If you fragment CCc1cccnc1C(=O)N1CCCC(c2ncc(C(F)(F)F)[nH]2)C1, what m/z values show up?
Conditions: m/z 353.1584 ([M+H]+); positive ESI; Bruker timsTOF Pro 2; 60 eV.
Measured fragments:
dominant (over 30%): 106.0653 [C7H8N+]
intermediate (5 to 30%): 78.0340 [C5H4N+] 77.0387 [C6H5+] 79.0544
minor (up to 5%): 181.0774 161.0709 [C9H9N2O+] 80.0495 [C5H6N+] 183.0736
